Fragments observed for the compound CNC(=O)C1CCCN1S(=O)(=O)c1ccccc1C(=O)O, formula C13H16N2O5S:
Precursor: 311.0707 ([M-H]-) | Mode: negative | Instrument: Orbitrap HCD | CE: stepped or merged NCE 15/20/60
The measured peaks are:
STRONG, > 30 %: [203.118]
MEDIUM, 5–30 %: [63.962 [O2S-]; 64.970 [HO2S-]; 106.066; 141.001 [C6H5O2S-]; 267.080 [C12H15N2O3S-]; 311.070 [C13H15N2O5S-]]
WEAK, ≤ 5 %: [92.050 [C6H6N-]; 93.034 [C6H5O-]; 98.061 [C5H8NO-]; 110.061 [C6H8NO-]; 183.011]
